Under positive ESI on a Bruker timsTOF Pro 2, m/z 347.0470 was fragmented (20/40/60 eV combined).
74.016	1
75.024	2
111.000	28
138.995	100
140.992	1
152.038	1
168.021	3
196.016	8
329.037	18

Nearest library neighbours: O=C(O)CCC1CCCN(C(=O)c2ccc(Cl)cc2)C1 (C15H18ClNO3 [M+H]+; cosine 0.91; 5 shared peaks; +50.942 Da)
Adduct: [M+H]+
Neutral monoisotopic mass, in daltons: 346.0390
Formula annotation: C13H15ClN2O5S
Peak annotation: 329.037 C13H14ClN2O4S+, 196.016 C9H7ClNO2+, 168.021 C8H7ClNO+, 138.995 C7H4ClO+, 111.000 C6H4Cl+
Suggested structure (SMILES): c1ccc(Cl)c(C(=O)NCC(=O)NC2CS(=O)(=O)CC2O)c1
